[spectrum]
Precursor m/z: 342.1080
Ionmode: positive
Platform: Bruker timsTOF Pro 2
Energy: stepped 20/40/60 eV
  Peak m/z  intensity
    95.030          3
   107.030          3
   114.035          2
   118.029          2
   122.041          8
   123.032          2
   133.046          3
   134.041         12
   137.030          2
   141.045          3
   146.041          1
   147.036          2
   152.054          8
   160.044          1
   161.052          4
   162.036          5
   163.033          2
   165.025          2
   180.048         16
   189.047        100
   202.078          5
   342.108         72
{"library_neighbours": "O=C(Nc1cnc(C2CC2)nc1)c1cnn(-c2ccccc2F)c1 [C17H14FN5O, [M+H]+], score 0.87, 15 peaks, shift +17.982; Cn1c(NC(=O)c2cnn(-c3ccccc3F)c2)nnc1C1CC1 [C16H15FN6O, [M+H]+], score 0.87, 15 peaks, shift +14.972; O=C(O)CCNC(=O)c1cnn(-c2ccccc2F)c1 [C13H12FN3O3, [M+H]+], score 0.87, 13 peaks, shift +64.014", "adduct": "[M+H]+", "formula": "C18H16FN3OS", "smiles": "O=C(c1cnn(-c2ccccc2F)c1)N(C)c1cccc(SC)c1", "name": "1-(2-fluorophenyl)-N-methyl-N-[3-(methylsulfanyl)phenyl]-1H-pyrazole-4-carboxamide"}
